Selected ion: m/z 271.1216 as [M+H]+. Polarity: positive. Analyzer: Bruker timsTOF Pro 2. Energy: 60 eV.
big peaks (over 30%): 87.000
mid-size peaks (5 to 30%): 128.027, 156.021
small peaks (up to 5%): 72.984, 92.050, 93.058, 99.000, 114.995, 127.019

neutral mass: 270.1135
precursor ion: C13H20ClN2O2+
fragments: 156.021 C7H7ClNO+; 128.027 C6H7ClN+; 93.058 C6H7N+
formula: C13H19ClN2O2
rdbe: 5
groups: alcohol, methoxy, tertiary amine, pyridine, piperidine, aryl chloride
smiles: COc1ncc(CN2CCC(O)CC2C)cc1Cl
